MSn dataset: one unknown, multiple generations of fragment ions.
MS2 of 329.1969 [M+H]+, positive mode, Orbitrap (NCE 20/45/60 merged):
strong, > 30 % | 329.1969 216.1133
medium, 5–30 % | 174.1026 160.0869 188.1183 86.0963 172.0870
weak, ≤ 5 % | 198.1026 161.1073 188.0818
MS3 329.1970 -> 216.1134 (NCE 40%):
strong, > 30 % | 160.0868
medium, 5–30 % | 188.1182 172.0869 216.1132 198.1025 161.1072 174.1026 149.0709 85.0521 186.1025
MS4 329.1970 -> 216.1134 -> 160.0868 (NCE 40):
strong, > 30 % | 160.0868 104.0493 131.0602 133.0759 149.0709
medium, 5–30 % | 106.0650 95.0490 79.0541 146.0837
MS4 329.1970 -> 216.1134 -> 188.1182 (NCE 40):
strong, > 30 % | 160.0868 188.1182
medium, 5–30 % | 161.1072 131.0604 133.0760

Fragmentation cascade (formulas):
C18H25N4O2+ -(C6H11NO)-> C12H14N3O+ -(C3H4O)-> C9H10N3+
C18H25N4O2+ -(C6H11NO)-> C12H14N3O+ -(CO)-> C11H14N3+
FORMULA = C18H24N4O2
SMILES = Cc1cc(C)c(C#N)c(N2CCOC(C(=O)N3CCCCC3)C2)n1
NAME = 4,6-dimethyl-2-[2-(piperidine-1-carbonyl)morpholin-4-yl]pyridine-3-carbonitrile
